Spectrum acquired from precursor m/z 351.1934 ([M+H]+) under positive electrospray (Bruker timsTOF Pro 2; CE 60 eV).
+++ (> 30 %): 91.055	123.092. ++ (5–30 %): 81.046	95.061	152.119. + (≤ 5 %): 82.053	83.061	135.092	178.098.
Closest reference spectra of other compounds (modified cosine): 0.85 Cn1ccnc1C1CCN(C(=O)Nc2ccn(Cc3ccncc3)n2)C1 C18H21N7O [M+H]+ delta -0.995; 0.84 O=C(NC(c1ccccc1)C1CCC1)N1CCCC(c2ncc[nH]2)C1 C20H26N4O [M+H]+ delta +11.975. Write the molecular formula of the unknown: C19H22N6O. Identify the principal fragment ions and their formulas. 152.119 C8H14N3+, 123.092 C7H11N2+, 95.061 C5H7N2+, 91.055 C7H7+, 81.046 C4H5N2+. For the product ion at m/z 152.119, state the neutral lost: C11H9N3O. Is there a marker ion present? 91.055 = benzyl/tropylium. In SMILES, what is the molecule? O=C(Nc1ccn(Cc2ccccc2)n1)N1CCCC(c2ncc[nH]2)C1. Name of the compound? N-(1-benzyl-1H-pyrazol-3-yl)-3-(1H-imidazol-2-yl)piperidine-1-carboxamide.
